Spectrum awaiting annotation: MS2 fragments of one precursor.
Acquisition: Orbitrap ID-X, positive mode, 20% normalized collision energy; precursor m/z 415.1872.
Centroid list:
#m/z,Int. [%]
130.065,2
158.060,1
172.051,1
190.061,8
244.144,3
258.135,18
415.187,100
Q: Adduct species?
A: [M+H]+
Q: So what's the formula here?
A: C23H22N6O2
Q: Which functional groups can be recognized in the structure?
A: amide, benzene ring, pyridine, indole, piperazine, pyrazole
Q: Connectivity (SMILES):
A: O=C(Cc1c[nH]c2ccccc12)N1CCN(C(=O)c2cc(-c3ccncc3)n[nH]2)CC1
Q: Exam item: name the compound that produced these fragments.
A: 2-(1H-INDOL-3-YL)-1-{4-[5-(PYRIDIN-4-YL)-1H-PYRAZOLE-3-CARBONYL]PIPERAZIN-1-YL}ETHAN-1-ONE
